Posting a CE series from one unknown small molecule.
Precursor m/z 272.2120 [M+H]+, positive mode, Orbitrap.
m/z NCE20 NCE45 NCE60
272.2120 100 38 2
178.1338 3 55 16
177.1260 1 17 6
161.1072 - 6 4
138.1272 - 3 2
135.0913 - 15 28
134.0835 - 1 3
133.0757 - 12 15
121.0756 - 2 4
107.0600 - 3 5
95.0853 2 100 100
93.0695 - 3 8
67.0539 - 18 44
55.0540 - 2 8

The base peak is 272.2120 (C17H26N3+) when the collision energy is low and 95.0853 (C7H11+) when it is high.
MolecularFormula:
C17H25N3
What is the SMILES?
c1cc(N)ccc1N1CCN(C2CC3CCC2C3)CC1
